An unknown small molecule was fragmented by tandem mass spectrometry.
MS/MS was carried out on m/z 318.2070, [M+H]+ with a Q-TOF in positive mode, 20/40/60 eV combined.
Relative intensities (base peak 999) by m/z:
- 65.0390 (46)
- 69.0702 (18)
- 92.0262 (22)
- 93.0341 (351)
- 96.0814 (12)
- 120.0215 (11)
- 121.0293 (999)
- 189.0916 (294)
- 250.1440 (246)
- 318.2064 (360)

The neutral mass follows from [M+H]+ as 318.2070 - 1.0073 = 317.1997 Da.
A 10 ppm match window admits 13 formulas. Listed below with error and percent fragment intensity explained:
C12H27N7OS -0.2 ppm, 100%
C19H27NO3 +2.0 ppm, 100%
C14H28ClN5O +4.7 ppm, 82%
Coverage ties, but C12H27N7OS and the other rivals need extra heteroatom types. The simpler C19H27NO3 is right (+2.0 ppm; RDBE 7).
Explained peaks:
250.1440 C14H20NO3+, loss of isoprene (C5H8)
189.0916 C12H13O2+, loss of C7H15NO
121.0293 C7H5O2+, loss of C12H23NO
93.0341 C6H5O+, loss of C13H23NO2
65.0390 C5H5+, loss of C14H23NO3
Fragment-to-structure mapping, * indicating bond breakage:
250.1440 *Oc1cccc(C(=O)N2CCC(COC)CC2)c1
189.0916 *C(=O)c1cccc(OCC=C(C)C)c1
121.0293 *Oc1cccc(C(*)=O)c1
93.0341 *Oc1cccc(*)c1
Best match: 4-(methoxymethyl)-1-{3-[(3-methylbut-2-en-1-yl)oxy]benzoyl}piperidine (C19H27NO3), SMILES COCC1CCN(C(=O)c2cccc(OCC=C(C)C)c2)CC1
